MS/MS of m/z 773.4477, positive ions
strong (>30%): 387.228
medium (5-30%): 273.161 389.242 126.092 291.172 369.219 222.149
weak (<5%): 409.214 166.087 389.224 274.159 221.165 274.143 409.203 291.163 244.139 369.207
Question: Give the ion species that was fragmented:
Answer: [2M+H]+
Question: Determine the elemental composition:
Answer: C22H30N2O4
Question: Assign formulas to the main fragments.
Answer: 387.228 C22H31N2O4+; 369.219 C22H29N2O3+; 291.172 C16H23N2O3+; 273.161 C16H21N2O2+; 222.149 C13H20NO2+; 166.087 C9H12NO2+; 126.092 C7H12NO+
Question: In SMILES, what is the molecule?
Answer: O=C(NCC(C(=O)O)c1ccccc1)C1CCC(NC(=O)C2CCCC2)CC1
Question: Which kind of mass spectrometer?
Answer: Bruker timsTOF Pro 2
Question: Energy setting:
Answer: 20/40/60 eV combined
Question: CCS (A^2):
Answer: 277.2
